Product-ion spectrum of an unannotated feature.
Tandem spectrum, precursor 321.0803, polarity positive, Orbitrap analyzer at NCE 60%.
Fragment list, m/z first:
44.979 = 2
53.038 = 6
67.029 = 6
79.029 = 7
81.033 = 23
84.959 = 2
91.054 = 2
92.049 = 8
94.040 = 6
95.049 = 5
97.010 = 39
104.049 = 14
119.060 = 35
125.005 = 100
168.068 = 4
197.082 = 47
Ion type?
[M+H]+
Monoisotopic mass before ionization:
320.0732
Which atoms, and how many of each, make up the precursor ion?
C17H13N4OS+
Annotate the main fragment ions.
197.082 C11H9N4+; 125.005 C6H5OS+; 97.010 C5H5S+; 95.049 C6H7O+
Propose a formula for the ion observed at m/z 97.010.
C5H5S+
Lost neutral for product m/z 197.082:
C6H4OS
So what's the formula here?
C17H12N4OS
Calculate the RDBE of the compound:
14
Please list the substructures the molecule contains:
phenol, benzene ring
Predicted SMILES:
Oc1ccc(Sc2ccc3nnc(-c4ccccc4)n3n2)cc1
